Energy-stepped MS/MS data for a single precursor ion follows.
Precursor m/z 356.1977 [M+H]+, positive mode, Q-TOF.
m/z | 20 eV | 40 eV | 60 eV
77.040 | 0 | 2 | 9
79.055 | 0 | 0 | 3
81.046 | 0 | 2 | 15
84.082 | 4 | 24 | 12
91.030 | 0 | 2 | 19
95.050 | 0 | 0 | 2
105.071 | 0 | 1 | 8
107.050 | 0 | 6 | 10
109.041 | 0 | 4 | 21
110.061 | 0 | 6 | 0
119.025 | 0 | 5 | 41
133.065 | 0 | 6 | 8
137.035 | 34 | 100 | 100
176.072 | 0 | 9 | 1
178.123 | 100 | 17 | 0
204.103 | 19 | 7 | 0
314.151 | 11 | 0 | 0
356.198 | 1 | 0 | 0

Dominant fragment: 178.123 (C11H16NO+) at low energy, 137.035 (C6H5N2O2+) at high energy.
1. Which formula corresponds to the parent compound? C20H25N3O3
2. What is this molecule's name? 4-phenoxy-N-[2-(propan-2-yloxy)pyridin-3-yl]piperidine-1-carboxamide
3. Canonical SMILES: CC(C)Oc1ncccc1NC(=O)N1CCC(Oc2ccccc2)CC1
